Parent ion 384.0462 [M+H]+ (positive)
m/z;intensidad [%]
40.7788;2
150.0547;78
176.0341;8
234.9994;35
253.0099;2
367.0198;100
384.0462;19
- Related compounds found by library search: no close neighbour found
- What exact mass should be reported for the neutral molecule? 383.0398
- Molecular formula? C18H13N3O3S2
- Which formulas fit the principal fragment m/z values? 367.0198 C18H11N2O3S2+, 234.9994 C10H7N2OS2+, 150.0547 C8H8NO2+
- Which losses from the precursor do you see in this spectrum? H3N (ammonia) to 367.0198
- Predicted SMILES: c1cccc(-n2c3c(sc2=S)C(=O)NC(c2ccc4c(c2)OCO4)N3)c1
- Instrument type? Orbitrap ID-X
- Which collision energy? 20% (normalized)
